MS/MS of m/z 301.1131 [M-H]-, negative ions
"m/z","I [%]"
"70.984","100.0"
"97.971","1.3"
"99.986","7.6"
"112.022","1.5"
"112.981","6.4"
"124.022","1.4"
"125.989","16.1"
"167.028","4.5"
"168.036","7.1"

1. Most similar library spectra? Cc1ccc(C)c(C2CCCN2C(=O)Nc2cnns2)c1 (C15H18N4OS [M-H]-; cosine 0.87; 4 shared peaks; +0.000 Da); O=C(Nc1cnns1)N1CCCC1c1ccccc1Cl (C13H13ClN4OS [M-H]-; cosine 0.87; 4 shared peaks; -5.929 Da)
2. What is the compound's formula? C15H18N4OS
3. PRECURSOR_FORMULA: C15H17N4OS-
4. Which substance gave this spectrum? 4,4-dimethyl-2-phenyl-N-(1,2,3-thiadiazol-5-yl)pyrrolidine-1-carboxamide
5. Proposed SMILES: CC1(C)CC(c2ccccc2)N(C(=O)Nc2cnns2)C1
6. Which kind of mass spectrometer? Bruker timsTOF Pro 2
7. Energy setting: 40 eV
8. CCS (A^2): 176.2
